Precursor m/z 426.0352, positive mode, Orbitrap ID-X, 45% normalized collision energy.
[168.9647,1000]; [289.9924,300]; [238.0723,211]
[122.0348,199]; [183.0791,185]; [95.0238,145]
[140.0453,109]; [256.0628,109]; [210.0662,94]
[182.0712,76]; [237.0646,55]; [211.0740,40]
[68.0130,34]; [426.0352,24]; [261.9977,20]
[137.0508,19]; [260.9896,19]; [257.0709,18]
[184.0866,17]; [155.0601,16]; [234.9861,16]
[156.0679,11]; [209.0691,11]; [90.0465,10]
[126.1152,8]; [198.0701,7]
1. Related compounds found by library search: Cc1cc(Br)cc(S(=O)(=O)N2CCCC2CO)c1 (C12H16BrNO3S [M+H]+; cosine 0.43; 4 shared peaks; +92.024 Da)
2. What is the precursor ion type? [M+H]+
3. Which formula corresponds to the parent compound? C19H13BrFN5O
4. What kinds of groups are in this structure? benzene ring, pyrimidine, aryl fluoride, aryl bromide
5. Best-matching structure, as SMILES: c1cccc(-c2noc(-c3cncnc3NCc3ccccc3Br)n2)c1F
